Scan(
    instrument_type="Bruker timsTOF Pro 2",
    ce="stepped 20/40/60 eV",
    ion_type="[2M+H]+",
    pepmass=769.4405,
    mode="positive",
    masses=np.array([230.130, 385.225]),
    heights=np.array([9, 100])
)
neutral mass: 384.2161
formula: C21H28N4O3
precursor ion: C42H57N8O6+
fragments: 385.225 C21H29N4O3+, 230.130 C13H16N3O+
groups: amide, benzene ring, morpholine, imidazole
smiles: Cn1c(C(C)(C)C)nc2cc(NC(=O)C(=O)N3CCOC4(CCC4)C3)ccc21
name: N-(2-tert-butyl-1-methyl-1H-1,3-benzodiazol-5-yl)-2-{5-oxa-8-azaspiro[3.5]nonan-8-yl}-2-oxoacetamide
